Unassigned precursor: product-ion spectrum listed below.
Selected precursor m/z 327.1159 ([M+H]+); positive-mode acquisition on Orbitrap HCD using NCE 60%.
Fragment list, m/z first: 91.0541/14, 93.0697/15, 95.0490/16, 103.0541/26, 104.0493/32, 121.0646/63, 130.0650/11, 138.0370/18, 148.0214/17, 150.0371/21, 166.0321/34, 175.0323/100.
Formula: C18H18N2O2S
Rdbe: 11
Smiles: COCCc1ccc(Oc2ncnc3sc4c(c23)CCC4)cc1
Name: 12-[4-(2-methoxyethyl)phenoxy]-7-thia-9,11-diazatricyclo[6.4.0.0,2,6]dodeca-1(12),2(6),8,10-tetraene
